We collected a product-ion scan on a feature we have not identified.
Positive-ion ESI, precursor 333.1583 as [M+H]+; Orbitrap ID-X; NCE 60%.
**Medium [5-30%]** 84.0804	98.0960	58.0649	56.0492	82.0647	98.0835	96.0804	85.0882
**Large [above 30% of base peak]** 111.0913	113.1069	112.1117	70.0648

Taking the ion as [M+H]+, the neutral mass is 333.1583 - 1.0073 = 332.1510 Da.
Elemental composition C13H24N4O4S (-2.4 ppm, RDBE 4), picked from 25 formulas within 5 ppm.
Peak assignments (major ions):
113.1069 C6H13N2+, loss of C7H12N2O4S
112.1117 C7H14N+, loss of C6H11N3O4S
111.0913 C6H11N2+, loss of C7H14N2O4S
98.0960 C6H12N+, loss of C7H13N3O4S
84.0804 C5H10N+, loss of C8H15N3O4S
82.0647 C5H8N+, loss of C8H17N3O4S
70.0648 C4H8N+, loss of C9H17N3O4S
58.0649 C3H8N+, loss of C10H17N3O4S
56.0492 C3H6N+, loss of C10H19N3O4S
Structural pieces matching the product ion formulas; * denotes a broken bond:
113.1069 *CN1CCN(*)CC1C
111.0913 *CN1CCN(*)CC1C
The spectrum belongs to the C13H24N4O4S compound Cc1onc(N)c1S(=O)(=O)N1CCN(CC(C)(C)O)C(C)C1.
